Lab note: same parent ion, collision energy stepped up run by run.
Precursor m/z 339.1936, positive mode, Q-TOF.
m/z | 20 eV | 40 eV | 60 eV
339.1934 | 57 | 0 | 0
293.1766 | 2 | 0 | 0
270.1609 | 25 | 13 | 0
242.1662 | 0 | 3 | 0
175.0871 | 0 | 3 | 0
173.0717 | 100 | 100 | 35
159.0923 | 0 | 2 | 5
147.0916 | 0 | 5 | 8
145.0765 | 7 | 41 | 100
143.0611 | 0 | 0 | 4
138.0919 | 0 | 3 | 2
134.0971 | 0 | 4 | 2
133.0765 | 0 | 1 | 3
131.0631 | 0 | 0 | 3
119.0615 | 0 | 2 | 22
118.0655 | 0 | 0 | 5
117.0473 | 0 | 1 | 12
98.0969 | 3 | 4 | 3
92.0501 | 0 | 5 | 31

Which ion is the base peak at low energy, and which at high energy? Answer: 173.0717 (C10H9N2O+) and 145.0765 (C9H9N2+), respectively.
Selected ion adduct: [M+H]+
Major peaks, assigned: 270.1609 C16H20N3O+; 173.0717 C10H9N2O+; 145.0765 C9H9N2+; 119.0615 C7H7N2+; 117.0473 C7H5N2+
What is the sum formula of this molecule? C18H22N6O
Identify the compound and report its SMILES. Cc1cccc2nc(CN3CCC(Cn4ccnn4)CC3)cc(=O)n12
Give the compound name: 6-methyl-2-({4-[(1H-1,2,3-triazol-1-yl)methyl]piperidin-1-yl}methyl)-4H-pyrido[1,2-a]pyrimidin-4-one
